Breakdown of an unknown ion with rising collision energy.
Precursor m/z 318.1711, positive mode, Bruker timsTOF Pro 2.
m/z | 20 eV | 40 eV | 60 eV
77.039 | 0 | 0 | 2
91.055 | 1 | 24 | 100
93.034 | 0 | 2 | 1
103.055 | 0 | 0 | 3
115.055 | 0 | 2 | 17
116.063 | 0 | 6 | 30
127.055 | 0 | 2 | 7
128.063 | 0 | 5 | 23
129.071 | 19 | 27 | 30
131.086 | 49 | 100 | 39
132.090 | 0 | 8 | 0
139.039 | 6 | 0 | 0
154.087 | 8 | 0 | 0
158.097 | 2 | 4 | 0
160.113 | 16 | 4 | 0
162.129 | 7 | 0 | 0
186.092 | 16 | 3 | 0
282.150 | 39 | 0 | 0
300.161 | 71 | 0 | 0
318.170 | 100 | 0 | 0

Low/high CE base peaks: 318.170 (C18H24NO4+) / 91.055 (C7H7+).
{"adduct": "[M+H]+", "formula": "C18H23NO4", "name": "(3R,4S,5R)-N-[(2,3-dihydro-1H-inden-1-yl)methyl]-3,4,5-trihydroxy-N-methylcyclohex-1-ene-1-carboxamide", "smiles": "OC1C(O)C=C(C(=O)N(C)CC2CCc3ccccc32)CC1O"}
